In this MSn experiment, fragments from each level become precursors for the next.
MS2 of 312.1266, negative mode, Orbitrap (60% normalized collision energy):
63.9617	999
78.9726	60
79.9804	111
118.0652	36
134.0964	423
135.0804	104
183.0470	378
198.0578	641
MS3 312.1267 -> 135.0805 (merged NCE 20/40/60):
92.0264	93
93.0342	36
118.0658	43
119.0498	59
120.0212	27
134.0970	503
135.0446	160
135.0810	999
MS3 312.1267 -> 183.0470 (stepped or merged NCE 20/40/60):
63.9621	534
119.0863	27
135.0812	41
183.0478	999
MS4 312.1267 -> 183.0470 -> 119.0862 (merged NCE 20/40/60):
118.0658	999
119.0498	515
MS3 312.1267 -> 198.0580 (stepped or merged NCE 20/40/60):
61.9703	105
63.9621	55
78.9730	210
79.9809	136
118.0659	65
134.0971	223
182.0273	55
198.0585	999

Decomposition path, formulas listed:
C15H22NO4S- -(C6H10O2)-> C9H12NO2S-
Question: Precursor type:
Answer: [M-H]-
Question: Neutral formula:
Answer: C15H23NO4S
Question: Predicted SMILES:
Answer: CCCCC(NS(=O)(=O)c1ccc(C(C)C)cc1)C(=O)O
